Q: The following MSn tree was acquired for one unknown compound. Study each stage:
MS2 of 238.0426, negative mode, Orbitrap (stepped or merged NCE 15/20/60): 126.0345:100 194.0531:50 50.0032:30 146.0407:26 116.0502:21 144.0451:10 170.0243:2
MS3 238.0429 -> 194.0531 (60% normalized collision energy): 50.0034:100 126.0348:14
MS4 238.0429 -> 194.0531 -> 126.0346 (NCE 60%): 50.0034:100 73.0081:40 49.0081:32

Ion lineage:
C10H6F2N3O2- -(CO2)-> C9H6F2N3-
{"adduct": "[M-H]-", "formula": "C10H7F2N3O2", "name": "5-(difluoromethyl)-1-phenyl-1H-1,2,3-triazole-4-carboxylic acid", "smiles": "O=C(O)c1nnn(-c2ccccc2)c1C(F)F"}
